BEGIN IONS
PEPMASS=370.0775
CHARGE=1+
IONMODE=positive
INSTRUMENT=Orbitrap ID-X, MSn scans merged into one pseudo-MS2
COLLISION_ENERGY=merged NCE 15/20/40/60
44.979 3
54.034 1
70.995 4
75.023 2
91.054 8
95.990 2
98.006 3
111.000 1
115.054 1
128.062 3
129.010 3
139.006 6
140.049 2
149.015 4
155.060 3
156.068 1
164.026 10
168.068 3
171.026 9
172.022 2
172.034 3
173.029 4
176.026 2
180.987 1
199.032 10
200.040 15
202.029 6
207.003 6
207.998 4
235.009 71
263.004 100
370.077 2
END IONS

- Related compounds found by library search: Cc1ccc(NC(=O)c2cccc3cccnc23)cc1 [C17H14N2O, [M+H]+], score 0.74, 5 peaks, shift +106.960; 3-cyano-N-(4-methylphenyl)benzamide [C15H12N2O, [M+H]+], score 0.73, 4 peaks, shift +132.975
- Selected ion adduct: [M+H]+
- Which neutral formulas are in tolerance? C19H16ClN3OS (-0.1 ppm), C8H21ClFN5O4S2 (-1.4 ppm), C15H19Cl2F2NO3 (-2.1 ppm), C16H14ClF2N3O3 (+2.8 ppm); 67 CHNOPSFCl formulas within 5 ppm
- Candidate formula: C19H16ClN3OS
- Precursor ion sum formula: C19H17ClN3OS+
- Inferred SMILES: O=C(CSc1ccc(-c2ccc(Cl)cc2)nn1)NCc1ccccc1
